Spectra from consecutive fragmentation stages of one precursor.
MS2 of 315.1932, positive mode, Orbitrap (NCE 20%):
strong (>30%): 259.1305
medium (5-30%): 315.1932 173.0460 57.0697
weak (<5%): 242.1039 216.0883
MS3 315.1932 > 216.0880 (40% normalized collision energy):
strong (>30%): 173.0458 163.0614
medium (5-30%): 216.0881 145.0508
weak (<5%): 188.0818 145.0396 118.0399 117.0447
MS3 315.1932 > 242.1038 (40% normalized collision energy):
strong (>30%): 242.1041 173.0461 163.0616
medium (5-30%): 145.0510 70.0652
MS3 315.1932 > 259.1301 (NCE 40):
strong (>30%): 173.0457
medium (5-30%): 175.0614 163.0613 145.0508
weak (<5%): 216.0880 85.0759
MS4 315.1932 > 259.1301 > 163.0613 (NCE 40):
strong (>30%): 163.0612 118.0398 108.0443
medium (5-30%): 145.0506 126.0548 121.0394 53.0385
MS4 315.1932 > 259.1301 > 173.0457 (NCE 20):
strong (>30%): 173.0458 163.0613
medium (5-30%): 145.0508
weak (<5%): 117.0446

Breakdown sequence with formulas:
C16H23N6O+ -(C6H13N)-> C10H10N5O+
C16H23N6O+ -(C4H11N)-> C12H12N5O+
C16H23N6O+ -(C4H8)-> C12H15N6O+ -(C4H10N2)-> C8H5N4O+
- What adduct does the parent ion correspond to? [M+H]+
- What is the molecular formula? C16H22N6O
- SMILES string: CC(C)(C)N1CCN(C(=O)c2ccc(-c3nc[nH]n3)nc2)CC1
- Name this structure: 1-tert-butyl-4-[6-(1H-1,2,4-triazol-3-yl)pyridine-3-carbonyl]piperazine
